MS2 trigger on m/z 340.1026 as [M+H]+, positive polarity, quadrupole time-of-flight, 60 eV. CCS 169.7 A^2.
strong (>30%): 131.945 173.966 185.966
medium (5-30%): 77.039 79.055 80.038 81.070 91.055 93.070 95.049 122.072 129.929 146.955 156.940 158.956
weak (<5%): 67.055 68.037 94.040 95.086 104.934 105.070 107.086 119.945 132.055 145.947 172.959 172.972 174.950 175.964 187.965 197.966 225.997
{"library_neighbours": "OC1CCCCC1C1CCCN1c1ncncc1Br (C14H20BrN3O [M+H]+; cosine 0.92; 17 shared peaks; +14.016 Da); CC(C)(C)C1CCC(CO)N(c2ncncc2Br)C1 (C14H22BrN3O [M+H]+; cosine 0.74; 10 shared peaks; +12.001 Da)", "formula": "C15H22BrN3O", "groups": "alcohol; pyrrolidine; pyrimidine; aryl bromide", "smiles": "CC1(O)CCCCC1C1CCCN1c1ncncc1Br"}
